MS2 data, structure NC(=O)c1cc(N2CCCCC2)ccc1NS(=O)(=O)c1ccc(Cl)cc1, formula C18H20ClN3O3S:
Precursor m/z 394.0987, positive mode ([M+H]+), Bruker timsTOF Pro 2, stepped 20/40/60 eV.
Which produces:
# Ion m/z	I(rel)	Ion
131.0615	8
133.0763	2	C8H9N2+
145.0767	12	C9H9N2+
157.0888	3	C11H11N+
159.0927	2
173.0717	5	C10H9N2O+
173.1079	22	C11H13N2+
174.1097	37
183.0929	3
184.0998	6
185.1082	9	C12H13N2+
201.1028	7	C12H13N2O+
202.1108	42
349.0418	4	C16H14ClN2O3S+
377.0736	100	C18H18ClN2O3S+
394.0993	93	C18H21ClN3O3S+
